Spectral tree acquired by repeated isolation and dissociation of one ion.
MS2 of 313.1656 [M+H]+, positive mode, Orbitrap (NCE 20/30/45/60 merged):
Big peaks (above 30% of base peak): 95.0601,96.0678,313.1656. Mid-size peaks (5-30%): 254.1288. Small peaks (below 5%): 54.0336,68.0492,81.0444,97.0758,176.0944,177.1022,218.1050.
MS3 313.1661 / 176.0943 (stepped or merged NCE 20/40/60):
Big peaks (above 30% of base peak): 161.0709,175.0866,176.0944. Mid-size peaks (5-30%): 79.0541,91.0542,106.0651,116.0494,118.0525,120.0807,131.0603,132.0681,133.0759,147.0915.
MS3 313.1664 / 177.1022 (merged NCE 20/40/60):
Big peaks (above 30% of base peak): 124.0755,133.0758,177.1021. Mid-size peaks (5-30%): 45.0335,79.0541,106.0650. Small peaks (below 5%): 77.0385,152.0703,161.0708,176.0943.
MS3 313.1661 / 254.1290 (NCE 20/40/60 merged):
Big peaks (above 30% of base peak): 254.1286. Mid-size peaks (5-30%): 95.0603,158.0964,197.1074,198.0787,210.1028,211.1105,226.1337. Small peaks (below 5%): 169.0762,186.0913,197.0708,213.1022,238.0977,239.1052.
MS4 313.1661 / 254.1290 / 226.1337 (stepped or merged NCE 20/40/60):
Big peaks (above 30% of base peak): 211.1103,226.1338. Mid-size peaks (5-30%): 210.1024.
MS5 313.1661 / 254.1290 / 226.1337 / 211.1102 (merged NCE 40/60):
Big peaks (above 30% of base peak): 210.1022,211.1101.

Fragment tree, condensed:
C17H21N4O2+, minus C7H9N2O gives C10H12N2O+
C17H21N4O2+, minus C7H8N2O gives C10H13N2O+
C17H21N4O2+, minus C2H5NO gives C15H16N3O+, minus CO gives C14H16N3+, minus CH3 gives C13H13N3+
FORMULA	C17H20N4O2
SMILES	CC(=O)Nc1c(OCc2cncn2C)n(C)c2c(C)cccc12
